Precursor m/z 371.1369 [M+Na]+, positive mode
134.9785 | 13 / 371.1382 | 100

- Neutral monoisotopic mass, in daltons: 348.1474
- Based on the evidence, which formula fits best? C21H20N2O3
- MS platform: Orbitrap ID-X
- Which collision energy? NCE 20/45/60 merged
